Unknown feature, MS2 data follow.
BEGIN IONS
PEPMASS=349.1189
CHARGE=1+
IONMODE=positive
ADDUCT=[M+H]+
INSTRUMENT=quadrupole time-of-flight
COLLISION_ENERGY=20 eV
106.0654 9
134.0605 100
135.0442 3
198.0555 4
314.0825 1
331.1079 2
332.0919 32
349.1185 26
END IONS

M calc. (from [M+H]+): 349.1189 - 1.0073 = 348.1116 Da
Of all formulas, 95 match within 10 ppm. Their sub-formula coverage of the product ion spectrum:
C13H16N8O2S -0.2 ppm, 100%
C11H18FN6O4P +1.5 ppm, 100%
C17H17FN2O5 -1.5 ppm, 99%
C20H16N2O4 +1.8 ppm, 99%
Equal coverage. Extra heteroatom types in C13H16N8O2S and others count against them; C20H16N2O4 stands (+1.8 ppm, RDBE 14).
Working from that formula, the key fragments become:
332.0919 C20H14NO4+, loss of ammonia (H3N)
198.0555 C12H8NO2+, loss of C8H9NO2
134.0605 C8H8NO+, loss of C12H9NO3
106.0654 C7H8N+, loss of C13H9NO4
Q: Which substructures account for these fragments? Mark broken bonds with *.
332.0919 *C(=O)c1ccc(COC(=O)c2cccnc2Oc2ccccc2)cc1
198.0555 *C(=O)c1cccnc1Oc1ccccc1
134.0605 *Cc1ccc(C(N)=O)cc1
In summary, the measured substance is NC(=O)c1ccc(COC(=O)c2cccnc2Oc2ccccc2)cc1, of composition C20H16N2O4.
